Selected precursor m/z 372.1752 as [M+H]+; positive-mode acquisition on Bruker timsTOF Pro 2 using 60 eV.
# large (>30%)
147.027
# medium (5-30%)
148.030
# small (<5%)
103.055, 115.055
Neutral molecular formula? C20H25N3O2S. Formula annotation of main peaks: 147.027 C9H7S+. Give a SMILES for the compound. CC(C)c1noc(C(NCc2csc3ccccc23)C2CCOCC2)n1. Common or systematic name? [(1-benzothiophen-3-yl)methyl][(oxan-4-yl)[3-(propan-2-yl)-1,2,4-oxadiazol-5-yl]methyl]amine.
